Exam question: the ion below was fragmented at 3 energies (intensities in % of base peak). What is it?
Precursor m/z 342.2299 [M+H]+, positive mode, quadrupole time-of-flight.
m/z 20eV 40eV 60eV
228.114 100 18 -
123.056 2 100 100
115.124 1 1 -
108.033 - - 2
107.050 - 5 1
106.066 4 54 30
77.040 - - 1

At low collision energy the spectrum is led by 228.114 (C13H14N3O+); at high energy, 123.056 (C6H7N2O+) takes over.
{"formula": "C19H27N5O", "smiles": "[nH]1nc(CC)cc1C(=O)Nc1ccc(CN2CCN(CC)CC2)cc1"}
